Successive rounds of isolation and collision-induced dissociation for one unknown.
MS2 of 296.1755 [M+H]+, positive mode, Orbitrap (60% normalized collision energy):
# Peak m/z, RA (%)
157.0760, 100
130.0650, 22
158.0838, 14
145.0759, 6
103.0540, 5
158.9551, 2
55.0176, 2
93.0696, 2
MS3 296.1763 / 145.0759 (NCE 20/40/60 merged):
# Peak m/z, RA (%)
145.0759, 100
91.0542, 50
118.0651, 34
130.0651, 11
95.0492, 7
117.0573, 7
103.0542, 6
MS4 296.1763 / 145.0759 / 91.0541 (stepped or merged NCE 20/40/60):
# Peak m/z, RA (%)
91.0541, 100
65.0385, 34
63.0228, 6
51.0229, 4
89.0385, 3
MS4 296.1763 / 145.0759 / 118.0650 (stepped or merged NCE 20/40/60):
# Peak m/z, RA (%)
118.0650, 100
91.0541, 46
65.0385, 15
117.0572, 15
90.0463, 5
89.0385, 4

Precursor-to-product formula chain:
C18H22N3O+, minus C9H13NO gives C9H9N2+, minus C2H2N2 gives C7H7+
C18H22N3O+, minus C9H13NO gives C9H9N2+, minus CHN gives C8H8N+
Elemental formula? C18H21N3O
Structure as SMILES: O=C(NCc1ccc(-c2cnc[nH]2)cc1)C1CC12CCCC2
